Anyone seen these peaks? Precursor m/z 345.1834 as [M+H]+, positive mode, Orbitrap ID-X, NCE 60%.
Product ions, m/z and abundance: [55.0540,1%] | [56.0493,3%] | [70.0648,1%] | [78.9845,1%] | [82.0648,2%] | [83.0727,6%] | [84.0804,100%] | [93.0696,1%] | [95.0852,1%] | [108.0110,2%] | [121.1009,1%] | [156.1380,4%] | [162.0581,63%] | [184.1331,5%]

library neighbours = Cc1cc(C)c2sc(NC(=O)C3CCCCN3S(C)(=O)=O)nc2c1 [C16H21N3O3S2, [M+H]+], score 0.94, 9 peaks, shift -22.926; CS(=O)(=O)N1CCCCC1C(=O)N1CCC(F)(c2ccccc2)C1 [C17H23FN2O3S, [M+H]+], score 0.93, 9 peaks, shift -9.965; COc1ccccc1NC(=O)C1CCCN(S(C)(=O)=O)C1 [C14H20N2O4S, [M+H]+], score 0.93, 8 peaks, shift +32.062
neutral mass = 344.1770
formula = C16H28N2O4S
fragments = 162.0581 C6H12NO2S+; 84.0804 C5H10N+; 83.0727 C5H9N+
diagnostic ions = 84.0804 = tetrahydropyridinium (piperidine type)
groups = amide, sulfonamide, piperidine, pyrrolidine
smiles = CS(=O)(=O)N1CCCCC1C(=O)N1CCC(C2CCOCC2)C1
name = 1-methanesulfonyl-2-[3-(oxan-4-yl)pyrrolidine-1-carbonyl]piperidine
